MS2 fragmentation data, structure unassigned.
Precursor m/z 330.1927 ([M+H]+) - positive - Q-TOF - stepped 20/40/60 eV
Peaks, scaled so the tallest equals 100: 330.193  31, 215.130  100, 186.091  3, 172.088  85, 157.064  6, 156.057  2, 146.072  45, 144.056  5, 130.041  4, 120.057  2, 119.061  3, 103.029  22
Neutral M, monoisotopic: 329.1852
Write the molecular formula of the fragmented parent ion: C17H24N5O2+
Give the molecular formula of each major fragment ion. 215.130 C12H15N4+; 172.088 C10H10N3+; 146.072 C8H8N3+
m/z 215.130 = C12H15N4+
Loss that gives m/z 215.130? C5H9NO2
Which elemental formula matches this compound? C17H23N5O2
How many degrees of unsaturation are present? 9
What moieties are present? amide; tertiary amine; aniline nitrogen; nitrile; pyridine; piperazine; morpholine
Exam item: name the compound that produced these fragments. 2-{4-[1-(morpholin-4-yl)-1-oxopropan-2-yl]piperazin-1-yl}pyridine-4-carbonitrile
SMILES: CC(C(=O)N1CCOCC1)N1CCN(c2cc(C#N)ccn2)CC1
